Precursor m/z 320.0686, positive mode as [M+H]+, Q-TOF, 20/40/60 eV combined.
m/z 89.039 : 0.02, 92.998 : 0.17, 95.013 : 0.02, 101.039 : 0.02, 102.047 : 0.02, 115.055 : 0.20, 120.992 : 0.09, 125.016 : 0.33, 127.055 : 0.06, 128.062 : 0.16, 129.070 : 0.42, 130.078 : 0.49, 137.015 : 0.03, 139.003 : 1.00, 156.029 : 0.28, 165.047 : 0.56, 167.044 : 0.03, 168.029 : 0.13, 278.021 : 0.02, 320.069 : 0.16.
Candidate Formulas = C16H14ClNO4 (+0.6 ppm), C9H11ClF5N5 (-3.1 ppm), C9H19ClNO7P (+8.0 ppm); 75 CHNOPSFCl formulas within 10 ppm
Formula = C16H14ClNO4
Fragments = 165.047 C10H10Cl+, 139.003 C6H3O4+, 130.078 C10H10+, 129.070 C10H9+, 125.016 C7H6Cl+
Diagnostic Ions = 125.016 = chlorobenzyl
Smiles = O=C(O)c1coc(C(=O)NCC2(c3ccccc3Cl)CC2)c1
Name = 5-({[1-(2-chlorophenyl)cyclopropyl]methyl}carbamoyl)furan-3-carboxylic acid
